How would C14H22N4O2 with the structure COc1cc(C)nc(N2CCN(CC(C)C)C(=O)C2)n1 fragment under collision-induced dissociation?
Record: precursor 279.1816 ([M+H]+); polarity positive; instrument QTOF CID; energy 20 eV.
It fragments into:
[100.1126 <4> 152.0823 <4> 166.0979 <12> 180.0772 <16> 180.1136 <67> 251.1871 <27> 279.1823 <100>]
